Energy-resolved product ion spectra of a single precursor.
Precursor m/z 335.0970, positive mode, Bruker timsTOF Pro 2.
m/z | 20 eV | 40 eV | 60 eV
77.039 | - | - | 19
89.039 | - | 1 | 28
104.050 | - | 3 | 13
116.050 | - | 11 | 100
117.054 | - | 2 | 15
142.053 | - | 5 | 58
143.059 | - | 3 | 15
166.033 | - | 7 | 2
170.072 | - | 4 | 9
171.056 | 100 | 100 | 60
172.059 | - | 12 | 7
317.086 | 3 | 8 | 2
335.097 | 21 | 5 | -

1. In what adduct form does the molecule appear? [M+H]+
2. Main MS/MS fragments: 171.056 C10H7N2O+; 142.053 C9H6N2+; 77.039 C6H5+
3. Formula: C18H14N4OS
4. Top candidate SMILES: c1ccccc1-n1ccc(C(=O)Nc2sc3c(c2C#N)CCC3)n1
